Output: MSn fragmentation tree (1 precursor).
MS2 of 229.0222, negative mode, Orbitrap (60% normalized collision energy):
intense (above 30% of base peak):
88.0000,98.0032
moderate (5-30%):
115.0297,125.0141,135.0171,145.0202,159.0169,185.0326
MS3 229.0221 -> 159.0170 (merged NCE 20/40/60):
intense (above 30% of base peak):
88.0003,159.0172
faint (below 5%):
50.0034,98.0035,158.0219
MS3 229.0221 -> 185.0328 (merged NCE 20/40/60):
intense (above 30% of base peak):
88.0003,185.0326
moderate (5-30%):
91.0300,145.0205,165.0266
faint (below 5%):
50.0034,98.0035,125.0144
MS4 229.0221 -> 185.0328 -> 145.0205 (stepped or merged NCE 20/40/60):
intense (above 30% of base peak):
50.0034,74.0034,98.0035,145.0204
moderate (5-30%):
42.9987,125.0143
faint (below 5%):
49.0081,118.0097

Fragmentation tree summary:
C9H4F3N2O2- -(CO2)-> C8H4F3N2- -(F2H2)-> C8H2FN2-
adduct: [M-H]-
formula: C9H5F3N2O2
smiles: C(F)(F)(F)c1cn2ccc(C(=O)O)cc2n1
